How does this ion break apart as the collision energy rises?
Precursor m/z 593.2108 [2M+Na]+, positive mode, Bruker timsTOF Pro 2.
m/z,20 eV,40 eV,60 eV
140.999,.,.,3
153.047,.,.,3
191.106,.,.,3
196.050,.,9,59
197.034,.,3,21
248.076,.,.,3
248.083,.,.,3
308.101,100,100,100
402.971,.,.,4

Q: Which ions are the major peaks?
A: 308.101 C15H15N3NaO3+; 196.050 C11H6N3O+
Q: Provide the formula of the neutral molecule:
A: C15H15N3O3
Q: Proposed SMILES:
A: O=C(O)CC1(NC(=O)c2ccc3cccnc3n2)CCC1
